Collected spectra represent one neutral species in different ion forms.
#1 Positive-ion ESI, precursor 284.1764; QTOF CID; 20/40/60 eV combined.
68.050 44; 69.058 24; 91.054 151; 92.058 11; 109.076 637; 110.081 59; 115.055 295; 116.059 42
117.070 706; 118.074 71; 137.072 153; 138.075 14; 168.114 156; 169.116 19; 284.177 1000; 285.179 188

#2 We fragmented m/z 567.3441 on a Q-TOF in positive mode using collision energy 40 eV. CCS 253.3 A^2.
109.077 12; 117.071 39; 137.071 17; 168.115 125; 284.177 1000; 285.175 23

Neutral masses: 283.1691 from 284.1764 as [M+H]+, 283.1684 from 567.3441 as [2M+H]+.
{"formula": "C17H21N3O", "fragments": "from the [M+H]+ precursor, 168.114 C8H14N3O+; 137.072 C7H9N2O+; 117.070 C9H9+; 115.055 C9H7+; 109.076 C6H9N2+", "smiles": "Cc1n[nH]c(C)c1CC(=O)N(C)C1CCc2ccccc21"}
